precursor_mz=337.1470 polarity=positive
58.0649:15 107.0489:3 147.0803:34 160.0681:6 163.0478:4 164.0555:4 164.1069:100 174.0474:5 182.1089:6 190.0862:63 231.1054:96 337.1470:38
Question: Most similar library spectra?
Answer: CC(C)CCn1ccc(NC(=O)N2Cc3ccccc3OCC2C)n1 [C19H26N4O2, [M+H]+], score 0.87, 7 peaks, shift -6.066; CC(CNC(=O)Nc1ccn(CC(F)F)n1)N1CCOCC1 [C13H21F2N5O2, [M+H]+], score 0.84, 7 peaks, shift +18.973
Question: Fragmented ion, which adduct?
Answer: [M+H]+
Question: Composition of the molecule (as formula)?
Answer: C16H18F2N4O2
Question: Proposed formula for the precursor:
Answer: C16H19F2N4O2+
Question: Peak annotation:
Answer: 231.1054 C9H13F2N4O+; 190.0862 C11H12NO2+; 174.0474 C6H6F2N3O+; 164.1069 C10H14NO+; 147.0803 C10H11O+; 107.0489 C7H7O+; 58.0649 C3H8N+
Question: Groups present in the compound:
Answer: urea; benzene ring; pyrazole
Question: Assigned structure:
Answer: CC1COc2ccccc2CN1C(=O)Nc1ccn(CC(F)F)n1
Question: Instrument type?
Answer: Orbitrap ID-X
Question: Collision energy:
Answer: NCE 20%
